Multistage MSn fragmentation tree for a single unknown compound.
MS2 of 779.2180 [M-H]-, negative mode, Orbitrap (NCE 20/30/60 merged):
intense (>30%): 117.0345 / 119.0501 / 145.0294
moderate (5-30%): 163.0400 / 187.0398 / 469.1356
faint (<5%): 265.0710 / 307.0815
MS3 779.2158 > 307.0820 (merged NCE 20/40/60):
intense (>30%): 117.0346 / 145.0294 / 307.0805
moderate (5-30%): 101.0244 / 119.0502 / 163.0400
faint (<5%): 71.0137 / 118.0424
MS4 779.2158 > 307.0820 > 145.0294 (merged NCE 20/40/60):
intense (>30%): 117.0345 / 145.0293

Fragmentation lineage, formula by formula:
C39H39O17- -(C24H24O10)-> C15H15O7- -(C6H10O5)-> C9H5O2-
Question: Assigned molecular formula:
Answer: C39H40O17
Question: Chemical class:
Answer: Cinnamic acids and derivatives / Hydroxycinnamic acids and derivatives
Question: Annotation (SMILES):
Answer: c1cc(O)ccc1C=CC(=O)OC1C(CO)OC(CO)(OC2OC(COC(=O)C=Cc3ccc(O)cc3)C(O)C(O)C2OC(=O)C=Cc2ccc(O)cc2)C1O
Question: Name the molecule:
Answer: Myricadenin A
